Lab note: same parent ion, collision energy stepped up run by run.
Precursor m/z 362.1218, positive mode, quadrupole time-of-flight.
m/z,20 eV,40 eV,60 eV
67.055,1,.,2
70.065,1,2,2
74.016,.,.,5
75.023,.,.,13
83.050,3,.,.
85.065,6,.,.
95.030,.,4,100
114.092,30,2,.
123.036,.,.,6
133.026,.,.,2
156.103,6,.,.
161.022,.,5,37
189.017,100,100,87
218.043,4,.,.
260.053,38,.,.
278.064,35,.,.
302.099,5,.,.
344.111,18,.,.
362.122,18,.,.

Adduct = [M+H]+
Formula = C16H18F3NO5
Smiles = O=C(O)CCN(C(=O)c1ccc(OC(F)(F)F)cc1)C1CCOCC1
